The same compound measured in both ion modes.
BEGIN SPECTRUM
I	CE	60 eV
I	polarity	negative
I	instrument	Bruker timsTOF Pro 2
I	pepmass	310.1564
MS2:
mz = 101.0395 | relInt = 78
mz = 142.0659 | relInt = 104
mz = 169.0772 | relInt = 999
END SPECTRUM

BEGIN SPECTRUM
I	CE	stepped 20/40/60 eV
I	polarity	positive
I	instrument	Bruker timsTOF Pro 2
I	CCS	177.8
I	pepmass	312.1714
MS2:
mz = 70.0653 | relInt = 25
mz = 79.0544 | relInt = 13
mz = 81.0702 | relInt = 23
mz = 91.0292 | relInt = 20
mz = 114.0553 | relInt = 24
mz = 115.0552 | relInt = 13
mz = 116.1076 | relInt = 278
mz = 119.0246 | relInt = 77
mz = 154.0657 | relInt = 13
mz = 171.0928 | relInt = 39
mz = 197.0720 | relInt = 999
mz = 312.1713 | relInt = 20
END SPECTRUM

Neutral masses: 311.1637 from 310.1564 as [M-H]-, 311.1641 from 312.1714 as [M+H]+.
Elemental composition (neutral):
C18H21N3O2
Which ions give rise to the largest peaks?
from the [M-H]- precursor, 169.0772 C11H9N2-
Any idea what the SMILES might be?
O=C(Nc1ccnc(-c2ccccc2)c1)N1CCCC1CCO
